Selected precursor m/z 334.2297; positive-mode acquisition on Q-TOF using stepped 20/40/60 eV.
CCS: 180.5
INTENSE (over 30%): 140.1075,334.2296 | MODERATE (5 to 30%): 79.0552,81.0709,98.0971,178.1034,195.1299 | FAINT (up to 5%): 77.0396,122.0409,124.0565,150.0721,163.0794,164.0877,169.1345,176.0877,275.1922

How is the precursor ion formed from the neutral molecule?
[M+H]+
What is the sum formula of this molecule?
C19H28FN3O
Record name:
N-[4-({[1-(4-fluorophenyl)pyrrolidin-3-yl]methyl}amino)cyclohexyl]acetamide
Structure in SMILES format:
CC(=O)NC1CCC(NCC2CCN(c3ccc(F)cc3)C2)CC1
